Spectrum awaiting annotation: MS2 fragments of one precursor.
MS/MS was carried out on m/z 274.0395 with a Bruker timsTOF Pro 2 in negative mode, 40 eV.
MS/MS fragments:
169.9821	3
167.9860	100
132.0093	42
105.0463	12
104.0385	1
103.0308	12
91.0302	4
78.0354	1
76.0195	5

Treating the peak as [M-H]- leaves a neutral of 274.0395 + 1.0073 = 275.0468 Da.
Accurate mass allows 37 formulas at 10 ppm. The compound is C13H10ClN3O2 (+2.3 ppm, 10 rings plus double bonds).
The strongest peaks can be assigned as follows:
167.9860 C7H3ClNO2-, loss of C6H6N2
132.0093 C7H2NO2-, loss of C6H7ClN2
105.0463 C6H5N2-, loss of C7H4ClNO2
103.0308 C6H3N2-, loss of C7H6ClNO2
76.0195 C5H2N-, loss of C8H7ClN2O2
Product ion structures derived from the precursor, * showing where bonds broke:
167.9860 *C(=O)Nc1ccc(Cl)cc1O
132.0093 *C(=O)Nc1ccc(*)cc1O
105.0463 *c1cc(C#N)cn1C
103.0308 *c1cc(C#N)cn1C
The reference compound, Cn1cc(C#N)cc1C(=O)Nc1ccc(Cl)cc1O, has the formula C13H10ClN3O2.
